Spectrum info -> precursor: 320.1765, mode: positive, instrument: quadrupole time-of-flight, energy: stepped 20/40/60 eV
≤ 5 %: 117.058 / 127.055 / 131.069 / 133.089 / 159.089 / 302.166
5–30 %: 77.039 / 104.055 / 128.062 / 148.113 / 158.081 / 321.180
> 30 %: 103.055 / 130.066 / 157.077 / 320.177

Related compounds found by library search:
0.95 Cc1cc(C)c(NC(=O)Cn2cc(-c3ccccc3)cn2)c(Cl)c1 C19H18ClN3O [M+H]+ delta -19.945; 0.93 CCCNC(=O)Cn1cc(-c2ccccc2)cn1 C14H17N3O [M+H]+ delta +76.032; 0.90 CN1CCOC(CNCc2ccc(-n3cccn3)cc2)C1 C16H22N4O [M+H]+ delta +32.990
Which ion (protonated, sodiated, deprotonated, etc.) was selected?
[M+H]+
Formula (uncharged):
C20H21N3O
Compound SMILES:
CCc1cccc(C)c1NC(=O)Cn1cc(-c2ccccc2)cn1
